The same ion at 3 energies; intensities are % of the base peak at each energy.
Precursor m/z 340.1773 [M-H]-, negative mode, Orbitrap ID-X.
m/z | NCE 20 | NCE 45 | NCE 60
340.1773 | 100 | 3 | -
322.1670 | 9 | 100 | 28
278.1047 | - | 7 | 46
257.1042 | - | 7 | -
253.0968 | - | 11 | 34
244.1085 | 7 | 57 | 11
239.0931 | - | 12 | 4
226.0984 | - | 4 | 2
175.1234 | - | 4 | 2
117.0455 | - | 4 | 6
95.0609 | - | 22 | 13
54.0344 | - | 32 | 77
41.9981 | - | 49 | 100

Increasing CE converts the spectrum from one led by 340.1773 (C18H22N5O2-) to one led by 41.9981 (CNO-).
Fragments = 322.1670 C18H20N5O-; 278.1047 C15H12N5O-; 244.1085 C13H14N3O2-; 239.0931 C13H11N4O-; 95.0609 C5H7N2-; 54.0344 C3H4N-; 41.9981 CNO-
Formula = C18H23N5O2
Smiles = c1(C(N)=O)ccc(NC(=O)c2cc(C)nn2C)cc1N1CCCCC1
